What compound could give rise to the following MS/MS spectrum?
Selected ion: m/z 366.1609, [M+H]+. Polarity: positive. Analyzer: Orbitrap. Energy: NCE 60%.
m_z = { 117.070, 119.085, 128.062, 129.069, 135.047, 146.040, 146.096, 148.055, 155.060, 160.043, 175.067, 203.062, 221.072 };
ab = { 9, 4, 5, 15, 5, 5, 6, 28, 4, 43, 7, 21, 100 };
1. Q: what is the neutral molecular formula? C21H20FN3O2
2. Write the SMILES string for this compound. Cc1cc(F)ccc1-n1ccc(C(=O)N2CCc3ccccc3C2CO)n1
